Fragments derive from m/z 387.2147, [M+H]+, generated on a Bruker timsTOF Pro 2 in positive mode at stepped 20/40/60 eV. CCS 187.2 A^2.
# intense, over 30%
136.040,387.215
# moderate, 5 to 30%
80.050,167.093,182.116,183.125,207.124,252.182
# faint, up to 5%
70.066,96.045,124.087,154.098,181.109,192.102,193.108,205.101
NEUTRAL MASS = 386.2066
CANDIDATE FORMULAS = C19H26N6O3 (+2.0 ppm), C15H34N2O7S (-3.2 ppm), C16H30N6O3S (-6.7 ppm), C17H25F3N6O (+8.4 ppm); 71 CHNOPSFCl formulas within 10 ppm
FORMULA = C19H26N6O3
FRAGMENTS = 252.182 C12H22N5O+, 207.124 C10H15N4O+, 136.040 C7H6NO2+
SMILES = [nH]1c(N(C)C)nc(CN(C)C2CCN(C(=O)c3c(C)ccnc3O)C2)cc1=O
